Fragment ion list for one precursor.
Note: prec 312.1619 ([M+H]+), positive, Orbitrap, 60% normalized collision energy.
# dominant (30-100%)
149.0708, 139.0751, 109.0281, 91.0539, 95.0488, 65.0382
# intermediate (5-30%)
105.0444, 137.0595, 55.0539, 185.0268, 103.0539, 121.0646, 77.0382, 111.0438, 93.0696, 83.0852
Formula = C16H25NO3S
Smiles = CCOc1ccc(S(=O)(=O)N(CC)C2CCCCC2)cc1
